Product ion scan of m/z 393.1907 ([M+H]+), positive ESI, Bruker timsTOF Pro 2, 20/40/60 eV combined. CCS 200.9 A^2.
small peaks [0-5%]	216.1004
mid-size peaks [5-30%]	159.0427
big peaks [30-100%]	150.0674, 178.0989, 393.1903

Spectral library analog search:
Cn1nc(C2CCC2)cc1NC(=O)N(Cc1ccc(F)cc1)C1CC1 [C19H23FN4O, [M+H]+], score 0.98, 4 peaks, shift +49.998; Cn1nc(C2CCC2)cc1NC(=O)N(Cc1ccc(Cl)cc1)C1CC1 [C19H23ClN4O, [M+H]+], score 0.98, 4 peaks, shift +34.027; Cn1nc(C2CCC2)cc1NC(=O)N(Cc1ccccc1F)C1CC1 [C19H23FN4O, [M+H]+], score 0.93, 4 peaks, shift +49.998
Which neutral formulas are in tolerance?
C19H30F2O4S (+0.3 ppm), C10H24F4N10S (-2.0 ppm), C20H23F3N4O (+2.6 ppm); 95 CHNOPSFCl formulas within 10 ppm
Suggest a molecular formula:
C20H23F3N4O
Major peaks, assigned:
216.1004 C11H13F3N+; 178.0989 C9H12N3O+; 159.0427 C8H6F3+; 150.0674 C7H8N3O+
Which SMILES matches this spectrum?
Cn1nc(C2CCC2)cc1NC(=O)N(Cc1ccc(C(F)(F)F)cc1)C1CC1
